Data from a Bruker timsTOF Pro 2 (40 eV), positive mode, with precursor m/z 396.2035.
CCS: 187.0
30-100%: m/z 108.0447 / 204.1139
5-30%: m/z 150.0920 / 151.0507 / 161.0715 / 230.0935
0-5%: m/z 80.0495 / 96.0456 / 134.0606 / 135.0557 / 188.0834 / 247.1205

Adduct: [M+H]+
Formula: C21H25N5O3
Fragments: 247.1205 C12H15N4O2+, 230.0935 C12H12N3O2+, 204.1139 C11H14N3O+, 161.0715 C9H9N2O+, 151.0507 C7H7N2O2+, 150.0920 C9H12NO+, 108.0447 C6H6NO+, 80.0495 C5H6N+
Rdbe: 12
Groups: urea, benzene ring, pyridine, piperazine
Smiles: CCCOc1ccc(CNC(=O)N2CCN(c3nc4ccccc4o3)CC2)cn1
